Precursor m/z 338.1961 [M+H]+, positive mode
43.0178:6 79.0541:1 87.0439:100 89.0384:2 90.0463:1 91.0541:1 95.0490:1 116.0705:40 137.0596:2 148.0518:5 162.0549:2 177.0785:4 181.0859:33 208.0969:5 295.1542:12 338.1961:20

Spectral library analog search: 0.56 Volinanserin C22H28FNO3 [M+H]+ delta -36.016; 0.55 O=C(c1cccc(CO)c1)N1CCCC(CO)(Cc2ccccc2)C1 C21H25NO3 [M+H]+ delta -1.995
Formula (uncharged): C18H27NO5
Precursor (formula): C18H28NO5+
Best-matching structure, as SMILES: COc1cc(C2NCCC3(OCCO3)C2(C)C)cc(OC)c1OC
Which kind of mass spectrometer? Orbitrap ID-X, MSn scans merged into one pseudo-MS2
Which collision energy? stepped or merged NCE 20/30/40/60
